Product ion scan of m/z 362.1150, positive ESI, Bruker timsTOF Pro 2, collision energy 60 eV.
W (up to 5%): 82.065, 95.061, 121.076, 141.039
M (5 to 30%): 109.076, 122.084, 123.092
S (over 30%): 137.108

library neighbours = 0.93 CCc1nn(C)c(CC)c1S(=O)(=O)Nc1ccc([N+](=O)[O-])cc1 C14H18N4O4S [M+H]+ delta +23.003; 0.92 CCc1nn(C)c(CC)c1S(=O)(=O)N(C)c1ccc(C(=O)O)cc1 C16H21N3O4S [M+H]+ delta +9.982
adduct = [M+H]+
neutral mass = 361.1072
formula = C15H18F3N3O2S
fragments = 137.108 C8H13N2+, 123.092 C7H11N2+, 122.084 C7H10N2+
smiles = CCc1nn(C)c(CC)c1S(=O)(=O)Nc1ccccc1C(F)(F)F
